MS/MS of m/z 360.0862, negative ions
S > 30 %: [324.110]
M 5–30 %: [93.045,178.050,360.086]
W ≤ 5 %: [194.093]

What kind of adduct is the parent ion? [M+Cl]-
Formula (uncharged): C16H15N5O3
List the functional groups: amide, benzene ring, imidazole
Compound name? N-(2H-1,3-BENZODIOXOL-5-YL)-3-({IMIDAZO[1,2-A]PYRAZIN-3-YL}AMINO)PROPANAMIDE
Structure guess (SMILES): O=C(CCNc1cnc2cnccn12)Nc1ccc2c(c1)OCO2
MS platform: Orbitrap ID-X
Which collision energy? NCE 20
